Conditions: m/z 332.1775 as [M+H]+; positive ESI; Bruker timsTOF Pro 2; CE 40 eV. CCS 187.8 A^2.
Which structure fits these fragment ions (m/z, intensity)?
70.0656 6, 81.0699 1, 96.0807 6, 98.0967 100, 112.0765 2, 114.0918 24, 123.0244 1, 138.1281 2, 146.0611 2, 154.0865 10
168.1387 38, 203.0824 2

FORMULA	C18H22FN3O2
SMILES	Fc1ccc(-c2nnc(CN3CCC(OCC4CC4)CC3)o2)cc1
